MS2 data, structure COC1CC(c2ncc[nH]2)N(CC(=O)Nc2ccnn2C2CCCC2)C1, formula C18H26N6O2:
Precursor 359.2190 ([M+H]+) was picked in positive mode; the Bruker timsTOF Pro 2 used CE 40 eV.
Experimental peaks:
  291.183:996 C15H23N4O2+
  231.161:304 C13H19N4+
  223.120:184 C10H15N4O2+
  191.093:999 C9H11N4O+
  188.119:190
  163.099:188 C8H11N4+
  140.072:309 C7H10NO2+
  80.051:903 C5H6N+
Ion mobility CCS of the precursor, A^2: 189.4
